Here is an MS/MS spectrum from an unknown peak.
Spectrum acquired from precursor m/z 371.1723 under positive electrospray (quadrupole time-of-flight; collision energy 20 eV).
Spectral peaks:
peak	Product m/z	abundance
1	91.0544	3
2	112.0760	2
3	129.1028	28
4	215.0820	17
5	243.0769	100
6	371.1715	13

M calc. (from [M+H]+): 371.1723 - 1.0073 = 370.1650 Da
Got 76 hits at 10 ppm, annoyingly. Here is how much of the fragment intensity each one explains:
C12H22N10O2S +0.6 ppm, 100%
C19H22N4O4 +2.5 ppm, 100%
C17H19FN8O -4.2 ppm, 100%
C19H22F4N2O -4.9 ppm, 100%
Result: C19H22N4O4 (+2.5 ppm, RDBE 11). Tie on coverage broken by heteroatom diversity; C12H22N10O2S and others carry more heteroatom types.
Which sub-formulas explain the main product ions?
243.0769 C13H11N2O3+, loss of C6H12N2O
215.0820 C12H11N2O2+, loss of C7H12N2O2
129.1028 C6H13N2O+, loss of C13H10N2O3
Bond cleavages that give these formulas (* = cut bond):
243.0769 *C(=O)Cn1c(=O)ccn(Cc2ccccc2)c1=O
215.0820 *Cn1c(=O)ccn(Cc2ccccc2)c1=O
129.1028 *N1CCC(C(N)=O)CC1
Note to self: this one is NC(=O)C1CCN(C(=O)Cn2c(=O)ccn(Cc3ccccc3)c2=O)CC1, C19H22N4O4.
